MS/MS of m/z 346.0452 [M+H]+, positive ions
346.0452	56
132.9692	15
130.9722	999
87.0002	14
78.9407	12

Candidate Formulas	C13H16ClN3O2S2 (+2.0 ppm), C15H17Cl2NO2S (+6.4 ppm), C13H13ClFN3O3S (+8.4 ppm); 117 CHNOPSFCl formulas within 10 ppm
Formula	C13H16ClN3O2S2
Fragments	130.9722 C5H4ClS+
Smiles	Cn1cc(C2CS(=O)(=O)CCN2Cc2sccc2Cl)cn1
Instrument	Bruker timsTOF Pro 2
Collision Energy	20/40/60 eV combined
Ccs	174.8
